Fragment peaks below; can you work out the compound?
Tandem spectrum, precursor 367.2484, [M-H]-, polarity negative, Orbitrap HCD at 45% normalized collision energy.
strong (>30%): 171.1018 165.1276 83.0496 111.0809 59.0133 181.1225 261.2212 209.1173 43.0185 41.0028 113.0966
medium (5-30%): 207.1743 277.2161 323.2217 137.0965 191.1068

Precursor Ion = C21H35O5-
Fragments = 171.1018 C9H15O3-, 165.1276 C11H17O-, 83.0496 C5H7O-
Formula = C21H36O5
Class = Eicosanoids
Groups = carboxylic acid, alcohol
Name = Carboprost
Smiles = CCCCCC(C)(O)C=CC1C(O)CC(O)C1CC=CCCCC(=O)O
